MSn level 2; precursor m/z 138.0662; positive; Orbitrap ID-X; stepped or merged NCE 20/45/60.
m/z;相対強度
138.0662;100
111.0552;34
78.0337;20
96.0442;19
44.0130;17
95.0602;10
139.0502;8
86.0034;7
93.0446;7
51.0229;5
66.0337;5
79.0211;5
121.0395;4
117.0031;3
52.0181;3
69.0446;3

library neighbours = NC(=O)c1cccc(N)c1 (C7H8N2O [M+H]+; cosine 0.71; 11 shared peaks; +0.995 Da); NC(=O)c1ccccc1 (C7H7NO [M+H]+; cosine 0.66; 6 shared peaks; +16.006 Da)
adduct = [M+H]+
neutral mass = 137.0589
candidate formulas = C6H7N3O (+0.1 ppm)
formula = C6H7N3O
neutral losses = H3N (ammonia) to 121.0395, CHNO (isocyanic acid) to 95.0602, CH3NO (formamide (or NH3 + CO)) to 93.0446
smiles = NC(=O)c1ccc(N)nc1
name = 6-aminonicotinamide
reported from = Escherichia coli
